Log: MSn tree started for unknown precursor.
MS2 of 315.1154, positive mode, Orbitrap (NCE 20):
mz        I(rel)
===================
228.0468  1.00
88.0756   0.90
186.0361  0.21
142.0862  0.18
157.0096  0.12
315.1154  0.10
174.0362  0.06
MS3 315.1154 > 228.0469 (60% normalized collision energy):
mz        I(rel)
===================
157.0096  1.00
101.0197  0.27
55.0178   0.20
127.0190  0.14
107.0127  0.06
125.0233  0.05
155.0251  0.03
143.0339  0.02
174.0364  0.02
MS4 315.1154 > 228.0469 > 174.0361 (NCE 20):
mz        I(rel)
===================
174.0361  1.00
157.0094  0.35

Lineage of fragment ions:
C14H17F2N2O4+ -(C4H9NO)-> C10H8F2NO3+ -(C3H2O)-> C7H6F2NO2+
Q: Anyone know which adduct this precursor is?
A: [M+H]+
Q: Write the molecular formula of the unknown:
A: C14H16F2N2O4
Q: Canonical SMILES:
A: c1(F)c(O)ccc(F)c1C(=O)NCCC(=O)N1CCOCC1
